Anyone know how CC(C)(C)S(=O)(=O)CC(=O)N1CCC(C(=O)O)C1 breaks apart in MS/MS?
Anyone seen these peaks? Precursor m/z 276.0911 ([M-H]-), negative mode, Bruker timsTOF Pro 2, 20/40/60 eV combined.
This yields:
#1 mz:161.028 | rel_int:1000 | id:C6H9O3S-
#2 mz:114.056 | rel_int:545 | id:C5H8NO2-
#3 mz:103.958 | rel_int:106 | id:C2O3S-
#4 mz:276.092 | rel_int:50 | id:C11H18NO5S-
CCS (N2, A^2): 164.1
